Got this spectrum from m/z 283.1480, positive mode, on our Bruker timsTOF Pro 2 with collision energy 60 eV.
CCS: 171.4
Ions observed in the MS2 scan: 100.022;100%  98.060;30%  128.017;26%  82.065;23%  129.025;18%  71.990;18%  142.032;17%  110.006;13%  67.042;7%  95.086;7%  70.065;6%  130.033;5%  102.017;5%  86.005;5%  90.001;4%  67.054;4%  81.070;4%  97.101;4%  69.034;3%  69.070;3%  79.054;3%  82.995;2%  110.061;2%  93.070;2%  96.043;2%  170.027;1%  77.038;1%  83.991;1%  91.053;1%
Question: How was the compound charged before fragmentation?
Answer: [M+H]+
Question: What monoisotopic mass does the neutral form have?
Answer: 282.1402
Question: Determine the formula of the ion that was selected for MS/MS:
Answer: C14H23N2O2S+
Question: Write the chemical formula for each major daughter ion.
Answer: 129.025 C5H7NOS+, 128.017 C5H6NOS+, 100.022 C4H6NS+, 98.060 C5H8NO+, 82.065 C5H8N+
Question: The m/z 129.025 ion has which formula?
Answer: C5H7NOS+
Question: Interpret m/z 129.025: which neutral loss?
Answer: C9H16NO
Question: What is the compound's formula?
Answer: C14H22N2O2S
Question: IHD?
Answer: 5
Question: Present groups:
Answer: amide; thioether
Question: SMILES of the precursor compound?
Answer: Cc1nc(SCC(=O)NC2CCC(C)CC2)oc1C
